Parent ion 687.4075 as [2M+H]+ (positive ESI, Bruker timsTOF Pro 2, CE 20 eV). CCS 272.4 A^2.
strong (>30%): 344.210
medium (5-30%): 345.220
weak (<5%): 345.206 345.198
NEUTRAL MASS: 343.2008
FORMULA: C18H25N5O2
FRAGMENTS: 344.210 C18H26N5O2+
